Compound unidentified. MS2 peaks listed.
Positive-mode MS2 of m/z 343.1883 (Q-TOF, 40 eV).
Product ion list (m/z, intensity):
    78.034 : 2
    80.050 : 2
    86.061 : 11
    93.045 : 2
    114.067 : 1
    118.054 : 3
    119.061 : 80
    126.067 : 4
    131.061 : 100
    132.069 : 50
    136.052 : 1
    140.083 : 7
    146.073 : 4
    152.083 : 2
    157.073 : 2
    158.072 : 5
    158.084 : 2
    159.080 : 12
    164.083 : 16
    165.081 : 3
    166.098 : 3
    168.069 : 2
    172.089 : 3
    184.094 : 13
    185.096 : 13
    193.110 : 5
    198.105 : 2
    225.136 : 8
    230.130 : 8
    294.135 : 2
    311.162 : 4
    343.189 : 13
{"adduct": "[M+H]+", "formula": "C17H22N6O2", "smiles": "CCn1c(C2CC(OC)CN2Cc2cccc3nccn23)n[nH]c1=O"}
